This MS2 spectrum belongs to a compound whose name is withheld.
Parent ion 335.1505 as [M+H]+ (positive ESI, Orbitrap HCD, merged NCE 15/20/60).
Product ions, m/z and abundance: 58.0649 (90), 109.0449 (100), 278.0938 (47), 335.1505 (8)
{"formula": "C16H19FN4O3", "smiles": "C(C)(C)(N)c1nc(C(=O)NCc2ccc(F)cc2)c(O)c(=O)n1C"}
